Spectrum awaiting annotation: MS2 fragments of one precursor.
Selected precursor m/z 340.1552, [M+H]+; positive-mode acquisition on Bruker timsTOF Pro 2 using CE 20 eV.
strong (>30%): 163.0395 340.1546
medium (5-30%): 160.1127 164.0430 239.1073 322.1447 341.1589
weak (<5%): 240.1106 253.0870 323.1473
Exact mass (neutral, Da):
339.1471
Which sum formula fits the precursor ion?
C20H22NO4+
Major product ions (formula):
322.1447 C20H20NO3+, 163.0395 C9H7O3+, 160.1127 C11H14N+
Which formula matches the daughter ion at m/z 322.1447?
C20H20NO3+
Precursor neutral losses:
H2O (water) to 322.1447
Formula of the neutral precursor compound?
C20H21NO4
What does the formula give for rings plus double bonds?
11
Groups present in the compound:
amide; benzene ring; morpholine
Annotated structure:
CC1CN(C(=O)c2cccc3c2OCCO3)CC(c2ccccc2)O1
